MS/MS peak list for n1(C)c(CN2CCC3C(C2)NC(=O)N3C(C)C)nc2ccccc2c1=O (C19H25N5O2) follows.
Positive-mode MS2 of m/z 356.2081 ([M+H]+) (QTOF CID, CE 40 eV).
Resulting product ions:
30-100%: 70.066 / 139.087 / 196.145 | 5-30%: 98.097 / 111.056 / 112.112 / 153.103 / 154.099 / 161.071 | 0-5%: 82.066 / 96.045 / 111.092
Ion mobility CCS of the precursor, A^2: 182.2
